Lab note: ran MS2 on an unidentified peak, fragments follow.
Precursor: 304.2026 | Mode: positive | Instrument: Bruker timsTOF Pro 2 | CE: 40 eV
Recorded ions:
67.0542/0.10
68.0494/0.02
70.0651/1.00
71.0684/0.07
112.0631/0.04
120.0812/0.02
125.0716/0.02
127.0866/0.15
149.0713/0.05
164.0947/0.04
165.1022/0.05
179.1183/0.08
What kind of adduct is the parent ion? [M+H]+
Top-ranked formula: C17H25N3O2
Canonical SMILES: COc1c(C2CCCN2C(=O)CC2C=CCC2)c(C)nn1C
